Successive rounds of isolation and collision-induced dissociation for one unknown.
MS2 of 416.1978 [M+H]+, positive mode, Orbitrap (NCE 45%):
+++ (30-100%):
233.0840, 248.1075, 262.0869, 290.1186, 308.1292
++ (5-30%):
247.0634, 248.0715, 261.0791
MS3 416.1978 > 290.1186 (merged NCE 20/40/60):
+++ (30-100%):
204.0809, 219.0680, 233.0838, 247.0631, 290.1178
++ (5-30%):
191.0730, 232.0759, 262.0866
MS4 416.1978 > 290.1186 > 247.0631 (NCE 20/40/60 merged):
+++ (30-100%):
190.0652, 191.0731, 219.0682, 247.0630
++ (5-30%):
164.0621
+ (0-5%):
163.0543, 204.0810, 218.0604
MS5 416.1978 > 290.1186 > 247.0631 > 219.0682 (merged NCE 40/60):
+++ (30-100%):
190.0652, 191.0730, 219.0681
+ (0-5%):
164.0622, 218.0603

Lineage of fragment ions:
C25H26N3O3+ -(C6H10N2O)-> C19H16NO2+ -(C3H7)-> C16H9NO2+ -(CO)-> C15H9NO+
1. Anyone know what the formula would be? C25H25N3O3
2. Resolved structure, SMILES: CCOc1cc(C(Nc2cc(C)ccn2)c2ccc3cccnc3c2O)ccc1OC
